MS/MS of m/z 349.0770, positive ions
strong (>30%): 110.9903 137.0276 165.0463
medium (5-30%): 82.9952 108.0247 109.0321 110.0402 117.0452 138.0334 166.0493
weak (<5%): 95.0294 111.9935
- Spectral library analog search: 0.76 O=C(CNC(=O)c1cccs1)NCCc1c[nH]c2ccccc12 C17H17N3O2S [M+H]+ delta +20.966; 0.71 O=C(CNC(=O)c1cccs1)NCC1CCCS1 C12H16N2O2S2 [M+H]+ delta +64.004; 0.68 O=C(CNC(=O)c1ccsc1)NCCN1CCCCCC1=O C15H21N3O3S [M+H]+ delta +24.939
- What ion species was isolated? [M+H]+
- Which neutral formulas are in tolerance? C15H13FN4O3S (+1.4 ppm), C8H18Cl2N6O5 (-5.3 ppm), C15H16ClF3N2S (+6.4 ppm), C9H22Cl2N6S2 (-7.8 ppm); 116 CHNOPSFCl formulas within 10 ppm
- From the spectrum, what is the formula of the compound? C15H13FN4O3S
- Best-matching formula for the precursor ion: C15H14FN4O3S+
- Resolved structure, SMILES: COC(=O)Nc1cc(NCc2noc(-c3ccsc3)n2)ccc1F
- Instrument: Bruker timsTOF Pro 2
- CE: 60 eV
- Collision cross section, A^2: 171.1
